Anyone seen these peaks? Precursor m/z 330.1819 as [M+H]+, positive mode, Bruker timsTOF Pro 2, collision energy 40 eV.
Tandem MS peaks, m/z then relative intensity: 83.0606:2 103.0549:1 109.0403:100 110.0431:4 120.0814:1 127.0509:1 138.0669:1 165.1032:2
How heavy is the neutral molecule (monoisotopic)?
329.1739
What's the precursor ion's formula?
C18H24N3O3+
For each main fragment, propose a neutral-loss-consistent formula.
109.0403 C5H5N2O+
Peak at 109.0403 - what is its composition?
C5H5N2O+
How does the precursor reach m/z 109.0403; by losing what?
C13H19NO2
Q: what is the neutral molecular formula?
C18H23N3O3
Note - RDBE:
9
Which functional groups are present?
carboxylic acid; amide; benzene ring; pyrazole
2D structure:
Cc1c(C(=O)NCC(C(=O)O)c2ccccc2)cnn1C(C)(C)C
Which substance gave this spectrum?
3-[(1-tert-butyl-5-methyl-1H-pyrazol-4-yl)formamido]-2-phenylpropanoic acid
